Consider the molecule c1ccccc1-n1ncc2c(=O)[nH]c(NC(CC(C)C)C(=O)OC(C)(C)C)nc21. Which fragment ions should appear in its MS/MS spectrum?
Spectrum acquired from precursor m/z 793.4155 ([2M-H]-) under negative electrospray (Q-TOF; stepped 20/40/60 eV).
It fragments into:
(294.136 0.081) = C16H16N5O-
(296.151 0.088) = C16H18N5O-
(322.131 0.414) = C17H16N5O2-
(396.204 1.000) = C21H26N5O3-
CCS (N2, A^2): 286.4
